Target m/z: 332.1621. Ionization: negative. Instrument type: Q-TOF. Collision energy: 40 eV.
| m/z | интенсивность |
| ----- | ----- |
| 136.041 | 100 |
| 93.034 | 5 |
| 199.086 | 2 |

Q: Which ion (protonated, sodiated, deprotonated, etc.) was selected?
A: [M-H]-
Q: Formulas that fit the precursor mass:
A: C9H25ClFN7O3 (+0.7 ppm), C17H23N3O4 (+1.6 ppm), C11H25F2N3O6 (-5.3 ppm), C12H21F2N7O2 (-9.3 ppm); 31 CHNOPSFCl formulas within 10 ppm
Q: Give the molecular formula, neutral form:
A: C17H23N3O4
Q: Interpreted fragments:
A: 136.041 C7H6NO2-, 93.034 C6H5O-
Q: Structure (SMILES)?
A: NC(=O)c1cccc(OCCC(=O)NC2CCCCC2C(N)=O)c1
Q: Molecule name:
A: 3-{2-[(2-carbamoylcyclohexyl)carbamoyl]ethoxy}benzamide
